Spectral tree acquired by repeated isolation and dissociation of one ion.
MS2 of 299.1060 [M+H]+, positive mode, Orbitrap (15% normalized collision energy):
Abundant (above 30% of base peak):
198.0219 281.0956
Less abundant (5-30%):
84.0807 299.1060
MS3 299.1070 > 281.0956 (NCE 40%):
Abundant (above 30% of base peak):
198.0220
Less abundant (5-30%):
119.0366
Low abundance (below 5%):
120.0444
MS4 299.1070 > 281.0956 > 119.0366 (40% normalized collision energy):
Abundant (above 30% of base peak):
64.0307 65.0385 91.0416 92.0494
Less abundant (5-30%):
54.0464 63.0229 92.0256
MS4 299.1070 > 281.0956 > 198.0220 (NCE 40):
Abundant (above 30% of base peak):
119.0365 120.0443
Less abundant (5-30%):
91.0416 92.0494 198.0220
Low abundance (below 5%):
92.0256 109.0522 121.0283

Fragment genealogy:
C13H19N2O4S+ -(H2O)-> C13H17N2O3S+ -(C6H12NO2S)-> C7H5NO+
C13H19N2O4S+ -(H2O)-> C13H17N2O3S+ -(C5H9N)-> C8H8NO3S+
- Top-ranked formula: C13H18N2O4S
- Elucidated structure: C(NC(=O)c1ccc(NS(C)(=O)=O)cc1)C1(O)CCC1
